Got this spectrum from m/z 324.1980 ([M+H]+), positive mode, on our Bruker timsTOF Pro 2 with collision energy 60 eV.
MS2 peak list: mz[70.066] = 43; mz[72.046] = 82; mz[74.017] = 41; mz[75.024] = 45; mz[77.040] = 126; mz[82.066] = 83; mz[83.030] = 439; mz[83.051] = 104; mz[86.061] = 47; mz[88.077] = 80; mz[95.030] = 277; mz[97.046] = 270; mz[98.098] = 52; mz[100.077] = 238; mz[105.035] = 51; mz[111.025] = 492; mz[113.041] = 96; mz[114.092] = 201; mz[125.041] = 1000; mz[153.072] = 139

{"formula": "C18H26FNO3", "smiles": "CCC(Oc1ccccc1F)C(=O)N(C(C)C)C1CCOCC1"}
